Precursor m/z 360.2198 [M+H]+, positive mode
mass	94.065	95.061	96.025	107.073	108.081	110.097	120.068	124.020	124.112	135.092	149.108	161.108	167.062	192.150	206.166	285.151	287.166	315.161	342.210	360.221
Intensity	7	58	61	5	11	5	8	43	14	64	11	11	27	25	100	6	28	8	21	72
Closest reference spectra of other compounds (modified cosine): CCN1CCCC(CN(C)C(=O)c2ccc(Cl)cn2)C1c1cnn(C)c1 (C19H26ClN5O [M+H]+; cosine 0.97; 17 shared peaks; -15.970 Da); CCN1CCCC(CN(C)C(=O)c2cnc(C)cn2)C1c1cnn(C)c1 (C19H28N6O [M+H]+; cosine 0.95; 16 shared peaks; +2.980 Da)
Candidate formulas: C19H26FN5O (+1.1 ppm), C15H31F2NO6 (+1.6 ppm), C17H31FN3O2P (-3.5 ppm), C19H29N5S (-5.1 ppm), C14H32F2N3O3P (-6.7 ppm); 28 CHNOPSFCl formulas within 10 ppm
What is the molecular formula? C19H26FN5O
Precursor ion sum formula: C19H27FN5O+
Notes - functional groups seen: amide; tertiary amine; pyridine; piperidine; pyrazole; aryl fluoride
2D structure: CCN1CCCC(CN(C)C(=O)c2ccc(F)cn2)C1c1cnn(C)c1
Instrument: Bruker timsTOF Pro 2
CE: stepped 20/40/60 eV
Collision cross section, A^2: 185.7
